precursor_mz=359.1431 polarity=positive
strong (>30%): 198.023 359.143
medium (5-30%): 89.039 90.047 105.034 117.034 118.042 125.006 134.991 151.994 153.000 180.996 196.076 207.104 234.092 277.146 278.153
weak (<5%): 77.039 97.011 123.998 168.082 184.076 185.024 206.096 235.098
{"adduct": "[M+H]+", "formula": "C19H22N2O3S", "diagnostic_ions": "105.034 = benzoyl", "smiles": "c1ccc2c(c1)N(C(=O)c1cc(C)ccc1S(N)(=O)=O)CC2C(C)C", "instrument": "Bruker timsTOF Pro 2", "collision_energy": "stepped 20/40/60 eV", "ccs": "186.2"}
